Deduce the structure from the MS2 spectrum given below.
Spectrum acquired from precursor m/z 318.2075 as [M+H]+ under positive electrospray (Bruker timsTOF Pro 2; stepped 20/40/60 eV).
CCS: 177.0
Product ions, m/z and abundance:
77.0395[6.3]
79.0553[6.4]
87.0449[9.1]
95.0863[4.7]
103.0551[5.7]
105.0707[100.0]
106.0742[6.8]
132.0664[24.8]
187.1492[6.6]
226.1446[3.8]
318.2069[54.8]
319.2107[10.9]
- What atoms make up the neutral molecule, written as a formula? C19H27NO3
- Elucidated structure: Cc1cccc(C2(CNC(=O)C3COCCO3)CCCCC2)c1
